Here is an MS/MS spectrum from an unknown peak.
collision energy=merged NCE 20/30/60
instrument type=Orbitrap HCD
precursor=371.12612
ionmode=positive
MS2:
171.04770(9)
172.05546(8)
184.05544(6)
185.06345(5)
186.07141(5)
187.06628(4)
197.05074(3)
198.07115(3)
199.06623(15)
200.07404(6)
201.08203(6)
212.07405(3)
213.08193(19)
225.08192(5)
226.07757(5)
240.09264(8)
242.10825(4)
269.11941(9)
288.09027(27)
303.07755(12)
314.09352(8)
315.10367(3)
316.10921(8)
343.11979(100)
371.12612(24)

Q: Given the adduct [M+H]+, what is the neutral mass? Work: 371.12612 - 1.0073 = 370.1188 Da.
5 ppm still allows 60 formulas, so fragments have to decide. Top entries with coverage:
C10H23N6O5PS 0.0 ppm, 95%
C15H17F3N6S +0.3 ppm, 95%
C17H15FN6O3 -0.3 ppm, 95%
C11H23ClN6O4S -0.4 ppm, 95%
C10H21ClFN8O2P -2.5 ppm, 92%
The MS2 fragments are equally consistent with C17H15FN6O3 and with C15H17F3N6S; C17H15FN6O3 is the formula (-0.3 ppm, RDBE 13).
Explaining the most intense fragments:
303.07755 C16H8FN6+, loss of CH8O3
213.08193 C13H10FN2+, loss of C4H6N4O3
201.08203 C12H10FN2+, loss of C5H6N4O3
199.06623 C12H8FN2+, loss of C5H8N4O3
184.05544 C12H7FN+, loss of C5H9N5O3
172.05546 C11H7FN+, loss of C6H9N5O3
171.04770 C11H6FN+, loss of C6H10N5O3
Annotated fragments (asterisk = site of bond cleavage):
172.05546 *c1ccc(-c2ccc(*)nc2)c(F)c1
171.04770 *c1ccc(-c2ccc(*)nc2)c(F)c1
Identified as Tedizolid (C17H15FN6O3); SMILES: Cn1nnc(-c2ccc(-c3ccc(N4CC(CO)OC4=O)cc3F)cn2)n1
